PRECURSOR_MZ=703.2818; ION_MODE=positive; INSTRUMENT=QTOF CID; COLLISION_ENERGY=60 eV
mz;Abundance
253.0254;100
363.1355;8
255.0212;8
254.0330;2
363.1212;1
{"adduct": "[2M+Na]+", "formula": "C16H24N2O4S", "precursor_ion": "C32H48N4NaO8S2+", "smiles": "CN(CC(=O)OC1CCCCCCC1)S(=O)(=O)c1cccnc1"}
